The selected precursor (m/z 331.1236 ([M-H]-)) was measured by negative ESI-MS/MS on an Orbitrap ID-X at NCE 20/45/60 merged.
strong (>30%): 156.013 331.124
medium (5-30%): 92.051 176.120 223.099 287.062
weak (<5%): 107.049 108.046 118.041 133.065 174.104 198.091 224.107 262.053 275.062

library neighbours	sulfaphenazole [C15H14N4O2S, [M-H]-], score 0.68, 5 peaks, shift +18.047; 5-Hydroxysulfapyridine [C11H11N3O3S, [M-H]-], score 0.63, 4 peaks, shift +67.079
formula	C16H20N4O2S
fragments	287.062 C13H11N4O2S-, 176.120 C10H14N3-, 156.013 C6H6NO2S-, 133.065 C7H7N3-, 92.051 C6H6N-
groups	sulfonamide; pyridine; piperidine
smiles	Cc1ccc(S(=O)(=O)Nc2ccc(N3CCCCC3)nc2)cn1
